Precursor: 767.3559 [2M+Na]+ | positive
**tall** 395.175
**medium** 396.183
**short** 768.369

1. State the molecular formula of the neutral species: C21H25FN2O3
2. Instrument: Bruker timsTOF Pro 2
3. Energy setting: 20/40/60 eV combined
4. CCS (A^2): 288.2
